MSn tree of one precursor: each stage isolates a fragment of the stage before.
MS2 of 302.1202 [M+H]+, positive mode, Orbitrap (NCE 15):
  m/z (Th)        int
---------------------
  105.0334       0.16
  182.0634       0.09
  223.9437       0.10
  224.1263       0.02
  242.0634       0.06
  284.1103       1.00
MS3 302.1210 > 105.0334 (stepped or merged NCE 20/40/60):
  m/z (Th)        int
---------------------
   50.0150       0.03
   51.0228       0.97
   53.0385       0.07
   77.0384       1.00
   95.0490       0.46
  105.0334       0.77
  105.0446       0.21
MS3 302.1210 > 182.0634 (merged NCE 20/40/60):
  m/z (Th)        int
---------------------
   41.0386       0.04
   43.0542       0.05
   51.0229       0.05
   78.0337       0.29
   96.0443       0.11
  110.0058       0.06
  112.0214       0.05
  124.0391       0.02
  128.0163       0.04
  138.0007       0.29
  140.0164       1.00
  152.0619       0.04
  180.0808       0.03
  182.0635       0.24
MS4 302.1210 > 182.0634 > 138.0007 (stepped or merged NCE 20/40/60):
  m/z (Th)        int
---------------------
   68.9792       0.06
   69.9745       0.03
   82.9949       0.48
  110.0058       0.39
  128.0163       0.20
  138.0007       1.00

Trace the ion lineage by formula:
C17H20NO2S+ -(C10H15NOS)-> C7H5O+
C17H20NO2S+ -(C8H8O)-> C9H12NOS+ -(C3H8)-> C6H4NOS+
formula: C17H19NO2S
smiles: CC(C)n1cccc(C(O)CC(=O)c2ccccc2)c1=S
